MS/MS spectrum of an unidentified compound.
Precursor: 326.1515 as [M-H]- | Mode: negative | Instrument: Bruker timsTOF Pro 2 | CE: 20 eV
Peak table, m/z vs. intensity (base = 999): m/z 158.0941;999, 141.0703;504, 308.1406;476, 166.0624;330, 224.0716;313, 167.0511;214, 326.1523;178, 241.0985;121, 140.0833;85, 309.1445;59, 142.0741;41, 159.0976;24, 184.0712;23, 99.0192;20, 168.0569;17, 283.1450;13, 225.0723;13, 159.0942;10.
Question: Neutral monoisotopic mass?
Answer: 327.1583
Question: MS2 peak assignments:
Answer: 308.1406 C18H18N3O2-, 224.0716 C14H10NO2-, 166.0624 C7H8N3O2-, 158.0941 C6H12N3O2-, 141.0703 C11H9-
Question: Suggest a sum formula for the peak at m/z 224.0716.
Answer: C14H10NO2-
Question: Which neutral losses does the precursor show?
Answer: H2O (water) to 308.1406
Question: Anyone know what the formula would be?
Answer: C18H21N3O3
Question: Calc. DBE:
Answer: 10
Question: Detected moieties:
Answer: amide, benzene ring
Question: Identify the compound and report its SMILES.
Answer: CCN(CC(N)=O)C(=O)CNC(=O)Cc1cccc2ccccc12
